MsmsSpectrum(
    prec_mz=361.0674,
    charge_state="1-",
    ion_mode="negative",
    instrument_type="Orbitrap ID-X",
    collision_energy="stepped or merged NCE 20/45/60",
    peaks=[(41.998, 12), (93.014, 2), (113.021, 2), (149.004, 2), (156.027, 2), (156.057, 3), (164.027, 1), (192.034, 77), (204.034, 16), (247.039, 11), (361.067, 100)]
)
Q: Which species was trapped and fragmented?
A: [M-H]-
Q: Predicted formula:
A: C17H13ClF2N4O
Q: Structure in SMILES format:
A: O=C(NCCc1nc(-c2ccc(Cl)cc2)n[nH]1)c1cc(F)cc(F)c1
